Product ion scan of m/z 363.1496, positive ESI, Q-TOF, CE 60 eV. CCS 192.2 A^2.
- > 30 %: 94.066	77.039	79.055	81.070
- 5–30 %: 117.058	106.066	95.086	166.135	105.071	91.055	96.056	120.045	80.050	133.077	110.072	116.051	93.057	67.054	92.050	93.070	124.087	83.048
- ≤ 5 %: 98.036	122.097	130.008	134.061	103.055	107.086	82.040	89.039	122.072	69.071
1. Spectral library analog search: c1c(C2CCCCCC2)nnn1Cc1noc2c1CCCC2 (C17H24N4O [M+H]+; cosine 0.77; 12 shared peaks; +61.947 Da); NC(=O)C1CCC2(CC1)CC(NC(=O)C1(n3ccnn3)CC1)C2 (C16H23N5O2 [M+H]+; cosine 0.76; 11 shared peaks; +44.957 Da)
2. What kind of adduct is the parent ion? [M+H]+
3. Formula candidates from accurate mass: C17H22N4O3S (+2.9 ppm), C11H24F2N4O5S (-3.4 ppm), C16H24ClFN2O4 (+4.0 ppm), C11H25Cl2FN6O2 (+6.4 ppm); 93 CHNOPSFCl formulas within 10 ppm
4. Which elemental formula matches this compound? C17H22N4O3S
5. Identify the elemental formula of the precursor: C17H23N4O3S+
6. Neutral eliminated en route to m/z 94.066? C11H15N3O3S
7. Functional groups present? amide, sulfone, benzene ring
8. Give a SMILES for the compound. O=C(CS(=O)(=O)c1nc(CCC2CCCC2)n[nH]1)Nc1ccccc1
